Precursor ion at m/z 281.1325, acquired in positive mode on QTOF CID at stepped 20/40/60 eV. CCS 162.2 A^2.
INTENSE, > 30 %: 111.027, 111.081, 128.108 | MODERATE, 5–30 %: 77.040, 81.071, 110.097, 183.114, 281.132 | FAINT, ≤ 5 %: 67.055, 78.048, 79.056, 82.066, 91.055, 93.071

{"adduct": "[M+H]+", "neutral_mass": "280.1245", "formula": "C14H20N2O2S", "groups": "urea, thiophene", "smiles": "Cc1csc(CNC(=O)NC2CC23CCOCC3)c1"}
